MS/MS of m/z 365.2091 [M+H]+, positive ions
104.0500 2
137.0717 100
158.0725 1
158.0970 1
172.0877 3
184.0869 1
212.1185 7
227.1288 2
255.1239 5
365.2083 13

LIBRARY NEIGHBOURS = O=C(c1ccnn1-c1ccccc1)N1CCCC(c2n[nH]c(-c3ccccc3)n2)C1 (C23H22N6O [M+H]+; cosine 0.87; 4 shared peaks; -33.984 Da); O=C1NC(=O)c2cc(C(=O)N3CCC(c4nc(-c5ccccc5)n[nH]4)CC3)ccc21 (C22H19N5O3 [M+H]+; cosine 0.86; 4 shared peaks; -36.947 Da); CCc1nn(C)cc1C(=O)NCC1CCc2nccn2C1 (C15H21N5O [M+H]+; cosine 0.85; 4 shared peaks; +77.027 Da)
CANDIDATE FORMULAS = C17H25FN6O2 (-1.3 ppm), C20H24N6O (+1.8 ppm), C18H34FO2PS (+4.7 ppm), C22H33ClS (+7.3 ppm), C11H27F3N6O4 (-7.6 ppm); 43 CHNOPSFCl formulas within 10 ppm
FORMULA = C20H24N6O
GROUPS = amide, pyridine, piperidine, pyrazole
SMILES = N1(C(=O)c2cc(CC)nn2C)CCC(c2cc(-c3ccncc3)[nH]n2)CC1
INSTRUMENT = Bruker timsTOF Pro 2
COLLISION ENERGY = 40 eV
CCS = 201.9
